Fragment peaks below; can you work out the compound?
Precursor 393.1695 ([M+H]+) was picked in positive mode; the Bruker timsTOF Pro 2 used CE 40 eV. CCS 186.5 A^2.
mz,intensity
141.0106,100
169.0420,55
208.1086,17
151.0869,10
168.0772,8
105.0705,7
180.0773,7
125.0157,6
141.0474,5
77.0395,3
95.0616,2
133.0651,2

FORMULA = C19H25ClN4O3
SMILES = C1CN(c2cc(=O)n(C)c(=O)n2C)CC1NCc1cccc(Cl)c1OCC
